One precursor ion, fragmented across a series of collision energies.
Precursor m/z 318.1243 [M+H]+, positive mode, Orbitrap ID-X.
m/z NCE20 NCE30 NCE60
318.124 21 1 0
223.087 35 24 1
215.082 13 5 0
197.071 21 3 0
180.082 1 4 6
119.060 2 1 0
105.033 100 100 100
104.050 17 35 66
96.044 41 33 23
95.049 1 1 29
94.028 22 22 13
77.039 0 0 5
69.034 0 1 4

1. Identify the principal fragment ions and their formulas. 223.087 C14H11N2O+; 197.071 C12H9N2O+; 105.033 C7H5O+; 104.050 C7H6N+; 96.044 C5H6NO+; 94.028 C5H4NO+
2. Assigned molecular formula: C19H15N3O2
3. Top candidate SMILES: O=C(NN=C(N=Cc1ccco1)c1ccccc1)c1ccccc1
